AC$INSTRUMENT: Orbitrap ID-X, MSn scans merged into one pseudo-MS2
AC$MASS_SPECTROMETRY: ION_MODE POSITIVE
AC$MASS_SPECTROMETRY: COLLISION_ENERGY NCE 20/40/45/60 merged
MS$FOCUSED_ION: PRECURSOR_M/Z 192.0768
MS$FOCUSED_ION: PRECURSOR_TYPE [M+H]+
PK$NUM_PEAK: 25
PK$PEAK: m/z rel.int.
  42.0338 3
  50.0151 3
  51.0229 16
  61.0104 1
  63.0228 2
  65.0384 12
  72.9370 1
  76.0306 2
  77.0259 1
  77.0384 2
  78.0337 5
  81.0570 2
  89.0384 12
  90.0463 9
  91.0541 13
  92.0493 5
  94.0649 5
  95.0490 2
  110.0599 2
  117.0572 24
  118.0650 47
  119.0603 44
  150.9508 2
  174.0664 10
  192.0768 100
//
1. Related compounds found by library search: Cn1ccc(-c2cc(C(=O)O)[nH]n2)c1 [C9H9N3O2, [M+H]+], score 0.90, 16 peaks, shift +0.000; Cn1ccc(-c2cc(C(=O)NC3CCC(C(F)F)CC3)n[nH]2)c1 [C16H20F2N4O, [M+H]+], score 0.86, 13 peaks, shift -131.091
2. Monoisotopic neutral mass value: 191.0695
3. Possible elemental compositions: C9H9N3O2 (+0.2 ppm)
4. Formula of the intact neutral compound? C9H9N3O2
5. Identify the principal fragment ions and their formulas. 174.0664 C9H8N3O+; 78.0337 C5H4N+; 65.0384 C5H5+; 51.0229 C4H3+
6. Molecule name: 3-(1-methyl-1H-pyrrol-2-yl)-1H-pyrazole-5-carboxylic acid
7. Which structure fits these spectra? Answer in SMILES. C(=O)(O)c1cc(-c2cccn2C)n[nH]1
